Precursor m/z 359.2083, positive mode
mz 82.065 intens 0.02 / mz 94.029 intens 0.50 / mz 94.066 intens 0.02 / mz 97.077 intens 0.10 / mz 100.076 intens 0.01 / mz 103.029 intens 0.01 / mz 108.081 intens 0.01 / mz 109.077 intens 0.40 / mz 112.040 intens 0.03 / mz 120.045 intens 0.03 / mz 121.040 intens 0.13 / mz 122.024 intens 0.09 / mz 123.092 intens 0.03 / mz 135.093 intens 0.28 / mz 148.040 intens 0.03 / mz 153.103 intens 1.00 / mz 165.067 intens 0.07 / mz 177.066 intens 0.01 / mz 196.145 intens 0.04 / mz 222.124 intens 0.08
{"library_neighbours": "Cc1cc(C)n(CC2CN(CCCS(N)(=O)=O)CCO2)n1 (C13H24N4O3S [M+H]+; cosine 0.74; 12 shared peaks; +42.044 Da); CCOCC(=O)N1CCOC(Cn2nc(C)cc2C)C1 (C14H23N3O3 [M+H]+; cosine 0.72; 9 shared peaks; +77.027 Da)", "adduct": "[M+H]+", "formula": "C19H26N4O3", "precursor_ion": "C19H27N4O3+", "smiles": "Cc1cc(C)n(CC2CN(C(=O)c3cccc(OC(C)C)n3)CCO2)n1", "instrument": "Bruker timsTOF Pro 2", "collision_energy": "60 eV", "ccs": "187.6"}
